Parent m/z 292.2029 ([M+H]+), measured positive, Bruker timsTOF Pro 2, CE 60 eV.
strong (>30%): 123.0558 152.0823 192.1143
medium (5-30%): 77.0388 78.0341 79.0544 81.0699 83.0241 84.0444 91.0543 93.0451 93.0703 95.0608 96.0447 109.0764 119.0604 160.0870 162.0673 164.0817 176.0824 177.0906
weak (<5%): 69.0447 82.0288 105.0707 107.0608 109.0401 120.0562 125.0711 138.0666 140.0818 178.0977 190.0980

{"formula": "C16H25N3O2", "smiles": "n1c(C)cc(OC)nc1N1CCCC1C1CCCCC1O"}
